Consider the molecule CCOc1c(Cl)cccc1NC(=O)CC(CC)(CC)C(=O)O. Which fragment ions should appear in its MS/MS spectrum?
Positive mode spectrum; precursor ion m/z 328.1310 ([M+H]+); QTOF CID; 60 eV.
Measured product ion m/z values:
strong (>30%): 99.000 108.044 109.052 114.011 142.006 143.013 144.021 170.001
CCS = 174.1
